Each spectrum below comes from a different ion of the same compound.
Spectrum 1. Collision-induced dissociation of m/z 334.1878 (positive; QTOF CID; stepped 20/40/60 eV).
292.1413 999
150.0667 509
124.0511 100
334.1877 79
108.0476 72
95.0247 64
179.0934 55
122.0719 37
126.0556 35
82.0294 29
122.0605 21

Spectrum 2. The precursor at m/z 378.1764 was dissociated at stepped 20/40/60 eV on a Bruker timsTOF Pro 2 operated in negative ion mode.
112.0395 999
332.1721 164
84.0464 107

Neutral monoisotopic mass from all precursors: 333.1805 from 334.1878 as [M+H]+; 333.1782 from 378.1764 as [M+HCOO]-.
1. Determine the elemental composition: C16H23N5O3
2. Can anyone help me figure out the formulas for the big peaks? from the [M+HCOO]- precursor, 332.1721 C16H22N5O3-, 112.0395 C5H6NO2-, 84.0464 C4H6NO-
3. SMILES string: CNC(=O)C1CC(=O)N(C2CN(c3nccc(OC(C)C)n3)C2)C1
